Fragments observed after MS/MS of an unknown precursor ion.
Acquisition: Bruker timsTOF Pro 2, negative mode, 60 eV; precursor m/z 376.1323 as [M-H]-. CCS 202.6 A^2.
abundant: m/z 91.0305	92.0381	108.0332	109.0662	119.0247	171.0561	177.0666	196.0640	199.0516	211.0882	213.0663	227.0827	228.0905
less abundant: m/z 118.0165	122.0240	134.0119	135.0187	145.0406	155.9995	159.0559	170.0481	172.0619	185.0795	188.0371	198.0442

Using [M-H]-, the arithmetic 376.1323 + 1.0073 gives 377.1396 Da for M.
Filtering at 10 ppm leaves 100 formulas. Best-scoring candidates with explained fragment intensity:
C11H20FN9O3S +0.5 ppm, 99%
C18H20FN3O5 +2.3 ppm, 95%
C14H19N9O2S +3.5 ppm, 100%
C18H23N3O4S -3.6 ppm, 98%
Candidates C18H23N3O4S and C14H19N9O2S share identical fragment coverage; final call C18H23N3O4S (-3.6 ppm, RDBE 9).
Taking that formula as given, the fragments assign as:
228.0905 C13H12N2O2-, loss of C5H10NO2S
211.0882 C13H11N2O-, loss of C5H11NO3S
199.0516 C11H7N2O2-, loss of C7H15NO2S
171.0561 C10H7N2O-, loss of C8H15NO3S
91.0305 C5H3N2-, loss of C13H19NO4S
Annotation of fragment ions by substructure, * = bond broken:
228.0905 *c1ccc(NC(=O)c2cc(C)c(CC)o2)nc1
199.0516 *c1ccc(NC(=O)c2cc(C)c(*)o2)nc1
91.0305 *Nc1ccc(*)cn1
The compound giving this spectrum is 5-ethyl-4-methyl-N-[5-(piperidine-1-sulfonyl)pyridin-2-yl]furan-2-carboxamide, C18H23N3O4S, SMILES CCc1oc(C(=O)Nc2ccc(S(=O)(=O)N3CCCCC3)cn2)cc1C.
